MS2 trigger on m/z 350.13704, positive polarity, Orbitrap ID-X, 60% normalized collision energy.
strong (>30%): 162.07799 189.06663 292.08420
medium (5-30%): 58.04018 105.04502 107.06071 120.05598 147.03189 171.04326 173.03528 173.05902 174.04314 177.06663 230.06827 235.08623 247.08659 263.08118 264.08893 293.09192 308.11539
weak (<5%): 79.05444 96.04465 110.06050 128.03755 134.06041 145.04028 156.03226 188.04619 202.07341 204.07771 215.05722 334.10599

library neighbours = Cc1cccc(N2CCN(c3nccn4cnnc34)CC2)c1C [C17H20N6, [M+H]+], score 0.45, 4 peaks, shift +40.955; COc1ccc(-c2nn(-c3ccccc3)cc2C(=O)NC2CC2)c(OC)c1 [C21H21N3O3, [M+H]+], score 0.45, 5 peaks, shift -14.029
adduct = [M+H]+
formula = C17H15N7O2
precursor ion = C17H16N7O2+
smiles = COc1cc2ncnc(-n3nc(-c4ccccn4)nc3N)c2cc1OC
